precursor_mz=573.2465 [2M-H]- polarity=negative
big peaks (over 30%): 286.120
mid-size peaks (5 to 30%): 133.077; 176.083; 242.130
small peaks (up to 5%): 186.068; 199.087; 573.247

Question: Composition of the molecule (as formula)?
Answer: C15H17N3O3
Question: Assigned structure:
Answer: Cc1nc(C2CC2)ncc1C(=O)NC1CC2(C(=O)O)CC12
Question: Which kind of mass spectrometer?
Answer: Bruker timsTOF Pro 2
Question: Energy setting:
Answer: stepped 20/40/60 eV
Question: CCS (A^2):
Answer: 243.9
